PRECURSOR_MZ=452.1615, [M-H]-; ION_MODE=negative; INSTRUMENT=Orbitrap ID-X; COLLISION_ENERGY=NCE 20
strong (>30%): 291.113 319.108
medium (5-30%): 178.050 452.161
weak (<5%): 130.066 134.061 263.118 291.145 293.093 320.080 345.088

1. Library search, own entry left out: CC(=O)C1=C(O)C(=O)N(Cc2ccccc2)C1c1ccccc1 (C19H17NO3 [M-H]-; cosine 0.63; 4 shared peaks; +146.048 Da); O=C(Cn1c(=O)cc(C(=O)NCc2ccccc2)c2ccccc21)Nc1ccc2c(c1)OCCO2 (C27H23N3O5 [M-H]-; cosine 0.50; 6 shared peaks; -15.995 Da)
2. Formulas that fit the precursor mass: C27H23N3O4 (-0.2 ppm), C19H33ClFN3O2S2 (+0.2 ppm), C17H29FN3O8P (+2.5 ppm), C21H28ClN3O6 (+4.7 ppm); 114 CHNOPSFCl formulas within 5 ppm
3. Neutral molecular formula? C27H23N3O4
4. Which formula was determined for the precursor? C27H22N3O4-
5. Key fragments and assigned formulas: 319.108 C19H15N2O3-; 293.093 C17H13N2O3-; 291.113 C18H15N2O2-; 263.118 C17H15N2O-; 134.061 C8H8NO-
6. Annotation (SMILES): Cc1ccccc1NC(=O)C1CCc2ccccc2N1C(=O)c1ccc2c(c1)C(=O)N(C)C2=O
